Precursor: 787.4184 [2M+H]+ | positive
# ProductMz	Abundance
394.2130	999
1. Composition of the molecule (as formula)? C23H27N3O3
2. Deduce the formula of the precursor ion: C46H55N6O6+
3. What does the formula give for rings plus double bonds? 12
4. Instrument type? Bruker timsTOF Pro 2
5. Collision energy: 20 eV
6. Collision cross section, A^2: 274.1
